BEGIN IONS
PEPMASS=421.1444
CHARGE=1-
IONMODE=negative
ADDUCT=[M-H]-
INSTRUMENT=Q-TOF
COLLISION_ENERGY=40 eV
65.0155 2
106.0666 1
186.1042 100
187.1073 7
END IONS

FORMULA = C23H23ClN4O2
FRAGMENTS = 186.1042 C11H12N3-
GROUPS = amide; benzene ring; pyrazole; aryl chloride
SMILES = Cc1ccc(-n2nc(C)cc2NC(=O)C(=O)NC(c2ccc(Cl)cc2)C2CC2)cc1
NAME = N'-[(4-chlorophenyl)(cyclopropyl)methyl]-N-[3-methyl-1-(4-methylphenyl)-1H-pyrazol-5-yl]ethanediamide
